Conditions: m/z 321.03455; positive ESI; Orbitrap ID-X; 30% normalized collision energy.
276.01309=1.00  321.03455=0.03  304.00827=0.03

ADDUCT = [M+H]+
NEUTRAL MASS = 320.0273
FORMULA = C13H13BrN4O
PRECURSOR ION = C13H14BrN4O+
SMILES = NC(=O)C1CCCN1c1ncc2cc(Br)ccc2n1
